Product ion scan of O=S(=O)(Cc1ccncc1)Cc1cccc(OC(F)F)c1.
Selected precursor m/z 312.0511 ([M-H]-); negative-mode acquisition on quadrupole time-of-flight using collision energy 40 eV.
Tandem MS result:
    91.043=100
    155.005=40 [C6H5NO2S-]
    198.093=26
    95.032=2
CCS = 159.7
